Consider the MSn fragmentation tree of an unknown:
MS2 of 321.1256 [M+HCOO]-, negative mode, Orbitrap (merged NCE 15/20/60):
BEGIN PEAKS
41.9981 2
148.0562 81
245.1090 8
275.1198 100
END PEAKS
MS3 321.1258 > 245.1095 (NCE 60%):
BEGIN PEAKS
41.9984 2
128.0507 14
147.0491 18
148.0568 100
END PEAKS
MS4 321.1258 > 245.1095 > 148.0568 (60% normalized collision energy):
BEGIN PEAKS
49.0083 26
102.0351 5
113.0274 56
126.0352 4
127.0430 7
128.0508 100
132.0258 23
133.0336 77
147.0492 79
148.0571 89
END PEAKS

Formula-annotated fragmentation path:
C16H18FN2O4- -(C2H4O3)-> C14H14FN2O- -(C5H7NO)-> C9H7FN-
Q: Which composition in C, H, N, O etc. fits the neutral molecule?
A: C15H17FN2O2
Q: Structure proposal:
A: Cc1cc(F)cc2[nH]c(C(=O)NC3(CCO)CC3)cc12
